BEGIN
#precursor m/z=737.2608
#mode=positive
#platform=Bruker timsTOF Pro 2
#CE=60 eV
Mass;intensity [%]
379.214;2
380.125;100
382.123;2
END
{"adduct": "[2M+Na]+", "formula": "C18H20ClN5O", "precursor_ion": "C36H40Cl2N10NaO2+"}
